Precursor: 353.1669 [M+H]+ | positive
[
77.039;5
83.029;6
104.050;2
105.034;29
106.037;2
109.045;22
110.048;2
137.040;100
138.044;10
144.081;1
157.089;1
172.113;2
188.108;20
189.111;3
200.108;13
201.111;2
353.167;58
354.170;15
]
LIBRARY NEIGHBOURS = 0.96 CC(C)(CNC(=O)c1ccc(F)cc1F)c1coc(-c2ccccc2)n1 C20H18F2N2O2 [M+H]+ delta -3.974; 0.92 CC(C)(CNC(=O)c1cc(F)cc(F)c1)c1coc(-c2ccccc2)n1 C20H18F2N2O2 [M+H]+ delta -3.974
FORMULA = C21H21FN2O2
SMILES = Cc1ccc(C(=O)NCC(C)(C)c2coc(-c3ccccc3)n2)c(F)c1
INSTRUMENT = Bruker timsTOF Pro 2
COLLISION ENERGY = stepped 20/40/60 eV
CCS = 183.7
